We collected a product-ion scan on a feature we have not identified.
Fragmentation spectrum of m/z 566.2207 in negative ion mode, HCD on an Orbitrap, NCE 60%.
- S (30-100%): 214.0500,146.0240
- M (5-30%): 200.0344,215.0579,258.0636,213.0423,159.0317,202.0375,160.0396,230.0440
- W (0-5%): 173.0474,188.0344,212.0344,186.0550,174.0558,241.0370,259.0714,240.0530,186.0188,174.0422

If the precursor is [M-H]-, then M = 566.2207 + 1.0073 = 567.2280 Da.
Taking C32H30FN5O4 from the 218 candidates at 5 ppm (-0.4 ppm error, RDBE 20).
Reading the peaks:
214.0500 C12H8NO3-, loss of C20H21FN4O
212.0344 C12H6NO3-, loss of C20H23FN4O
200.0344 C11H6NO3-, loss of C21H23FN4O
188.0344 C10H6NO3-, loss of C22H23FN4O
174.0558 C10H8NO2-, loss of C22H21FN4O2
Everything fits Mezigdomide, C32H30FN5O4, SMILES N#Cc1ccc(N2CCN(Cc3ccc(COc4cccc5c4CN(C4CCC(=O)NC4=O)C5=O)cc3)CC2)c(F)c1.
